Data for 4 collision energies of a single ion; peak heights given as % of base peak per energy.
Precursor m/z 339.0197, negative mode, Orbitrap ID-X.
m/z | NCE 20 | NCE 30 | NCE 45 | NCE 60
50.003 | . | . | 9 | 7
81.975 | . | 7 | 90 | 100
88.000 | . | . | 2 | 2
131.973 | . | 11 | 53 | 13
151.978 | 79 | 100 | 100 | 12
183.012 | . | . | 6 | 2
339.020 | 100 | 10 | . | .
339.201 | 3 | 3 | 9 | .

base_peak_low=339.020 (C10H10F3N4O2S2-); base_peak_high=81.975 (C3NS-)
1. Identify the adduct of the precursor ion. [M-H]-
2. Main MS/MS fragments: 151.978 C4HF3NS-; 131.973 C4F2NS-; 81.975 C3NS-
3. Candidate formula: C10H11F3N4O2S2
4. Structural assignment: Cc1cnn(C)c1S(=O)(=O)NCc1nc(C(F)(F)F)cs1
